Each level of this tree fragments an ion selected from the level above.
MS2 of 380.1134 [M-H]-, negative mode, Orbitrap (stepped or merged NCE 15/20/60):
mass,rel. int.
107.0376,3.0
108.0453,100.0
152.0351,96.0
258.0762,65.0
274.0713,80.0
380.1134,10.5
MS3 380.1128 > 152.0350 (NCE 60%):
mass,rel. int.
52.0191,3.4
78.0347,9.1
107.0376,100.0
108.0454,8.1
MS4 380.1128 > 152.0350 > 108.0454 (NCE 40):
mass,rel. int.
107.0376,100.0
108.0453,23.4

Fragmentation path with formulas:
C21H18NO6- -(C14H12O3)-> C7H6NO3- -(CO2)-> C6H6NO-
What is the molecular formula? C21H19NO6
Class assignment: Phenylmethylamines
Structure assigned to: Lavendustin A
Putative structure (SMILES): O=C(O)c1cc(N(Cc2ccccc2O)Cc2cc(O)ccc2O)ccc1O
